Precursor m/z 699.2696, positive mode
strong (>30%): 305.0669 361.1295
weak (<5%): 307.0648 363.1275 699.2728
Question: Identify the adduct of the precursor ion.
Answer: [2M+Na]+
Question: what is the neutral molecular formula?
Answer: C17H23ClN2O3
Question: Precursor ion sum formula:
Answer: C34H46Cl2N4NaO6+
Question: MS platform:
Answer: Bruker timsTOF Pro 2
Question: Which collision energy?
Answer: stepped 20/40/60 eV
Question: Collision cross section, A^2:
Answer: 259.2
